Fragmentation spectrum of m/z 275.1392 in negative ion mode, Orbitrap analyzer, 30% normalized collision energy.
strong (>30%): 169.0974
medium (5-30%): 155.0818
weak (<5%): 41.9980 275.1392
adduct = [M-H]-
candidate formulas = C10H21ClN6O (-0.2 ppm), C8H17FN8O2 (+2.3 ppm), C15H23ClF2 (+3.0 ppm), C15H20N2O3 (-3.3 ppm); 7 CHNOPSFCl formulas within 5 ppm
formula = C15H20N2O3
rdbe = 7
class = Organic acids and derivatives / Carboxylic acids and derivatives
smiles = O=C1NC(Cc2ccc(O)cc2)C(=O)NC1CC(C)C
name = cyclo(L-Tyr-L-Leu)
